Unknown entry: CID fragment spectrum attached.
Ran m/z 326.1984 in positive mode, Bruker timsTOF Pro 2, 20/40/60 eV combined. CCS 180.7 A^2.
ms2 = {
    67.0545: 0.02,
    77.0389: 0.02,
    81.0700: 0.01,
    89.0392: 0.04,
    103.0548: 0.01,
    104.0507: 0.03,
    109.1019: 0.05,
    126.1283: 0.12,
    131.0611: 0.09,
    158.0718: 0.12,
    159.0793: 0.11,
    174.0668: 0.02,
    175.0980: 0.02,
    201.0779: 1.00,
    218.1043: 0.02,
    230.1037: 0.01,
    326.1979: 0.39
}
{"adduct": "[M+H]+", "formula": "C18H23N5O", "smiles": "O=C(NCc1cccc(-n2cncn2)c1)NCC(C1CC1)C1CC1"}
